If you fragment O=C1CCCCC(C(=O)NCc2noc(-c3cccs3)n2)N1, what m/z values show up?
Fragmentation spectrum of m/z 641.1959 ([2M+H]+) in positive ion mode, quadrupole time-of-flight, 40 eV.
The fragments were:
112.0756	15.0 = C6H10NO+
182.0385	15.3 = C7H8N3OS+
275.0964	48.1 = C13H15N4OS+
303.0909	100.0 = C14H15N4O2S+
321.1015	45.4 = C14H17N4O3S+
Collision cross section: 234.2
